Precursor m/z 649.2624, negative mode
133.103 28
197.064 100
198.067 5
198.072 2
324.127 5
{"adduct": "[2M-H]-", "neutral_mass": "325.1348", "formula": "C16H23NO4S", "fragments": "324.127 C16H22NO4S-, 197.064 C10H13O2S-, 133.103 C10H13-", "smiles": "Cc1cc(C)c(C)c(S(=O)(=O)N2CCCCC2C(=O)O)c1C", "instrument": "Bruker timsTOF Pro 2", "collision_energy": "60 eV", "ccs": "237.2"}
